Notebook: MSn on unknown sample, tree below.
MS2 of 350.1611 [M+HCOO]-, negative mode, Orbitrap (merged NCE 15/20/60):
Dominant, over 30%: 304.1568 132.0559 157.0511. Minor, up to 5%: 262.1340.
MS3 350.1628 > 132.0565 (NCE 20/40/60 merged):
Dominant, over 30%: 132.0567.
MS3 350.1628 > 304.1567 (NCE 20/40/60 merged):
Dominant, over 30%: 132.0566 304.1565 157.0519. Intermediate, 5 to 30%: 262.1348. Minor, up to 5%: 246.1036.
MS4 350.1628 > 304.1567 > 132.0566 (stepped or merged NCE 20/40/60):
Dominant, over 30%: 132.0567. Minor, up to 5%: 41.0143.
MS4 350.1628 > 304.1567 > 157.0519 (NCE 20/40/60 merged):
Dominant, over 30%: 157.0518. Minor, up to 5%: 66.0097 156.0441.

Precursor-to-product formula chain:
C19H20N5O2- -(C12H14N2O2)-> C7H6N3-
C19H20N5O2- -(CH2O2)-> C18H18N5- -(C11H12N2)-> C7H6N3-
C19H20N5O2- -(CH2O2)-> C18H18N5- -(C10H13N)-> C8H5N4-
{"formula": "C18H19N5", "smiles": "CC(C)c1ccc(C2N=C(N)Nc3nc4ccccc4n32)cc1"}
